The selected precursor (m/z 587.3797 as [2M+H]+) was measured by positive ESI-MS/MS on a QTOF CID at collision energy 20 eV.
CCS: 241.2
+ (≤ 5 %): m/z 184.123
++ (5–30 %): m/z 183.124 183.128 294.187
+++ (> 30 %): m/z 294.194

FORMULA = C14H23N5O2
PRECURSOR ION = C28H47N10O4+
SMILES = CCC1CC1NC(=O)N1CC(OC)CC1c1nncn1C
NAME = (2S,4R)-N-[(1R,2R)-2-ethylcyclopropyl]-4-methoxy-2-(4-methyl-4H-1,2,4-triazol-3-yl)pyrrolidine-1-carboxamide
